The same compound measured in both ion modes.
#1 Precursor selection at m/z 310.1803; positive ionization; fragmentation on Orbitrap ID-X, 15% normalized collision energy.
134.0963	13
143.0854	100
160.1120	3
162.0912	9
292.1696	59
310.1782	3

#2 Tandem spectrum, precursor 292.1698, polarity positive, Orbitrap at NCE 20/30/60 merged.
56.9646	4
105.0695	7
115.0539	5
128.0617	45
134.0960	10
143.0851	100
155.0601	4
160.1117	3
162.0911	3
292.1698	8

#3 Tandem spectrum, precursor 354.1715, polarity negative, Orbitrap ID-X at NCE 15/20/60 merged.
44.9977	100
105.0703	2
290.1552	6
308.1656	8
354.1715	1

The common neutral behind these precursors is 309.1730 from 310.1803 as [M+H]+, 309.1731 from 292.1698 as [M+H-H2O]+, 309.1733 from 354.1715 as [M+HCOO]-.
Question: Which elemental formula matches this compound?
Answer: C20H23NO2
Question: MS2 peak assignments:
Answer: from the [M+H]+ precursor, 292.1696 C20H22NO+; 162.0912 C10H12NO+; 160.1120 C11H14N+; 143.0854 C11H11+; 134.0963 C9H12N+
Question: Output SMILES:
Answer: Cc1cccc(CC(=O)NCC2(O)CCc3ccccc3C2)c1
